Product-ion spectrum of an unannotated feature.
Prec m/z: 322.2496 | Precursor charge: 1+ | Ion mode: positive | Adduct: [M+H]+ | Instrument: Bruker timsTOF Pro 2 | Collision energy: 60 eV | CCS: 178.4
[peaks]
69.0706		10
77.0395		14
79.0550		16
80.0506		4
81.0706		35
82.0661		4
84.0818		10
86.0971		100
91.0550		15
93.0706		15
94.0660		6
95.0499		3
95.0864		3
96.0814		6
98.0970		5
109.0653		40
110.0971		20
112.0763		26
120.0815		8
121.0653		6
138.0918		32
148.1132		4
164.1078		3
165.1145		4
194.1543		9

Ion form [M+H]+; neutral M computed as 322.2496 - 1.0073 = 321.2423.
Q: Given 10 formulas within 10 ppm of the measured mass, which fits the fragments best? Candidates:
C11H31N9S 0.0 ppm, 48%
C18H31N3O2 +2.2 ppm, 100%
C11H28FN9O +7.0 ppm, 63%
C13H29F2N7 -9.1 ppm, 50%
C16H30F3N3 +9.8 ppm, 48%
Formula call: C18H31N3O2 | +2.2 ppm | RDBE 5
Going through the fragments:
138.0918 C8H12NO+, loss of C10H20N2O
112.0763 C6H10NO+, loss of C12H22N2O
109.0653 C7H9O+, loss of C11H23N3O
86.0971 C5H12N+, loss of C13H20N2O2
81.0706 C6H9+, loss of C12H23N3O2
Fragments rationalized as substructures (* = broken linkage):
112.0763 *C(=O)N1CCCCC1
86.0971 *N1CCCCC1
Conclusion: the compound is CC(N)C(C)C(=O)N1CCC2(CC1)CC2C(=O)N1CCCCC1, formula C18H31N3O2.
